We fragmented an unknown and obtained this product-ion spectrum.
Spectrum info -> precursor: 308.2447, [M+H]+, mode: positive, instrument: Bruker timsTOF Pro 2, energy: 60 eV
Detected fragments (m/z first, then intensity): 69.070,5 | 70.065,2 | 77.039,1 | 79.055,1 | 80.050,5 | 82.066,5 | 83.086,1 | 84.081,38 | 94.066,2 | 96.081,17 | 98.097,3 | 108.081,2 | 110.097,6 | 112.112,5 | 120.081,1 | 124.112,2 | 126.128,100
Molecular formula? C16H29N5O. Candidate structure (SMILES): CC1CCN(CCN2CCCC(n3cc(CO)nn3)C2)CC1. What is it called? (1-{1-[2-(4-methylpiperidin-1-yl)ethyl]piperidin-3-yl}-1H-1,2,3-triazol-4-yl)methanol.
